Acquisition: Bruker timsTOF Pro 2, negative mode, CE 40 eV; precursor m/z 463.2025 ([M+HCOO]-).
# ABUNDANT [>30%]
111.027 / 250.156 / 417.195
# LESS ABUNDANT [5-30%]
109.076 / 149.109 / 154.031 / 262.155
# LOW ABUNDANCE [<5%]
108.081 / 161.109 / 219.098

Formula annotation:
C21H30N4O3S
Molecular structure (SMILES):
COCCN1C(=O)CC(CNC(=O)c2cc(C)sc2C)C1c1cnn(C(C)C)c1
